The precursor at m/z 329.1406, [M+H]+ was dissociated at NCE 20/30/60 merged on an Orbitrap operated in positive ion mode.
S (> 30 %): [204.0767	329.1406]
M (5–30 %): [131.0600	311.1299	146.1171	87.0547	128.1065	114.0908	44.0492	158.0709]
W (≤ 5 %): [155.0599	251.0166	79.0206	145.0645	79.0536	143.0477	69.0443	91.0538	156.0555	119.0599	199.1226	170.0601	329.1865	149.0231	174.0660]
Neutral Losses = H2O (water) to 311.1299
Formula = C20H16N4O
Smiles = Cc1ccc(-n2cnc(C(=O)Nc3ccc4ccccc4c3)n2)cc1
Name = 1-(4-methylphenyl)-N-(2-naphthyl)-1H-1,2,4-triazole-3-carboxamide
